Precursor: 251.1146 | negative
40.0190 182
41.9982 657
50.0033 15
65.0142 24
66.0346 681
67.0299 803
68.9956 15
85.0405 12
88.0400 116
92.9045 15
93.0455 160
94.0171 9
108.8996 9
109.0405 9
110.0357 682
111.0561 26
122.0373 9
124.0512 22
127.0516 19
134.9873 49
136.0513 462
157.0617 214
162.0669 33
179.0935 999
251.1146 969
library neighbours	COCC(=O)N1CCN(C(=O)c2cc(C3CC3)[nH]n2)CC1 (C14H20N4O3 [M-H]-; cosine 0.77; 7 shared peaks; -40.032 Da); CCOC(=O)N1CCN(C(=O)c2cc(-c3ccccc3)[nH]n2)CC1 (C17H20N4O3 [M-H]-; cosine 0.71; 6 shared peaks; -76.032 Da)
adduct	[M-H]-
neutral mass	252.1222
candidate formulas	C11H24O2S2 (+0.4 ppm), C9H18F2N4S (-0.6 ppm), C11H16N4O3 (-1.4 ppm), C6H17ClN8O (+1.9 ppm), C10H20O7 (+3.9 ppm)
formula	C11H16N4O3
fragments	179.0935 C8H11N4O-, 110.0357 C4H4N3O-, 67.0299 C3H3N2-
diagnostic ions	41.9982 = cyanate
smiles	C1CN(C(=O)c2ccn[nH]2)CCN1C(=O)COC
instrument	Orbitrap ID-X, MSn scans merged into one pseudo-MS2
collision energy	stepped or merged NCE 20/30/40/60
